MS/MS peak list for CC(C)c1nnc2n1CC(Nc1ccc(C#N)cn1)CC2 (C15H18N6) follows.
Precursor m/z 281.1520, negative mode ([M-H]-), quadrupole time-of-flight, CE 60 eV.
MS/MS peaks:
89.0137 10
91.0301 70
108.0569 100
116.0262 16
117.0452 17
118.0419 91
120.0559 3
121.0649 5
122.0722 7
124.0869 19
134.0732 4
146.0722 9
